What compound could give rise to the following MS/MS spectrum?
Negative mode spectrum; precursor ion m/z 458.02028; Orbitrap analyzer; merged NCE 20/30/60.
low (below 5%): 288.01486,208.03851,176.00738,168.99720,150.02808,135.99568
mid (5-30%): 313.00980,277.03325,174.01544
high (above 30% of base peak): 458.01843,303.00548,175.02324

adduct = [M-H]-
formula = C18H11Cl2F4N5O
name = Parimifasor
smiles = O=C(NC(=Nc1cc(C(F)(F)F)[nH]n1)Nc1cc(F)cc(Cl)c1)c1cccc(Cl)c1
